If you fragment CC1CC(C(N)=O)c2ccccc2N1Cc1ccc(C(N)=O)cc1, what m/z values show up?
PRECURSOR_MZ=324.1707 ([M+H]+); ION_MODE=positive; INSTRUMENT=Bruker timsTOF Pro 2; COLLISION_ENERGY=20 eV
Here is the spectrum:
134.061, 88 | 146.097, 29 | 190.111, 101 | 279.150, 1000 | 307.144, 439 | 324.172, 94
Collision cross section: 178.0
